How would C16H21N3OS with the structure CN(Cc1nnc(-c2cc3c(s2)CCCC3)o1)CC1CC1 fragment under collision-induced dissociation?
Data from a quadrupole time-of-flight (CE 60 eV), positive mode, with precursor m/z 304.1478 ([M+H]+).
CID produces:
Peak m/z | 70.066 | 93.071 | 96.082 | 98.097 | 103.055 | 135.014 | 137.042 | 165.038
Relative | 5.1 | 3.8 | 4.2 | 100.0 | 2.7 | 4.2 | 8.6 | 66.0
Collision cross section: 182.0
